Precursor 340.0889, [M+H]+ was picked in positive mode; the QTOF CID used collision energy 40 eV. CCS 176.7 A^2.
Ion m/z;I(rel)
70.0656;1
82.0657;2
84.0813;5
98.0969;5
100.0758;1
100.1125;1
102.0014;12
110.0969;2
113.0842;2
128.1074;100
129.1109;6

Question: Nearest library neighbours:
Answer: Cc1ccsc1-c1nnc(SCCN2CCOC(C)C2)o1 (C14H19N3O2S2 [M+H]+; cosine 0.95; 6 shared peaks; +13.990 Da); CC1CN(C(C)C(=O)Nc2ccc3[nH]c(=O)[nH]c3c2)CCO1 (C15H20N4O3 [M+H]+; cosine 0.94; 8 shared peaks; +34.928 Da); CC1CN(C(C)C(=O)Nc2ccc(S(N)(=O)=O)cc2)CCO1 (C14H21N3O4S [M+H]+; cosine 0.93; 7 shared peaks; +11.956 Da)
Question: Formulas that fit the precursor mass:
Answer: C12H21NO6S2 (+1.8 ppm), C9H17ClF3N3O5 (+2.2 ppm), C15H18ClN3O2S (+2.4 ppm), C14H18N3O3PS (+2.9 ppm), C12H14ClN7O3 (-9.0 ppm); 91 CHNOPSFCl formulas within 10 ppm
Question: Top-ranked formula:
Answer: C15H18ClN3O2S
Question: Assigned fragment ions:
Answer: 128.1074 C7H14NO+; 98.0969 C6H12N+; 84.0813 C5H10N+
Question: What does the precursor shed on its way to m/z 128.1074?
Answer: C8H5ClN2OS
Question: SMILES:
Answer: CC1CN(CCSc2nnc(-c3ccccc3Cl)o2)CCO1
